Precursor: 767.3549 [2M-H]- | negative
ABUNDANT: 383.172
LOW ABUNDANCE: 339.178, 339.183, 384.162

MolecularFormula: C20H24N4O4. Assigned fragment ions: 383.172 C20H23N4O4-. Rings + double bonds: 11. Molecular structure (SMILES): CC(C)n1ccc(C(=O)Nc2ccc(C(=O)N3CCC(C(=O)O)CC3)cc2)n1. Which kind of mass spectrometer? Bruker timsTOF Pro 2. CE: stepped 20/40/60 eV. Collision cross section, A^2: 271.7.
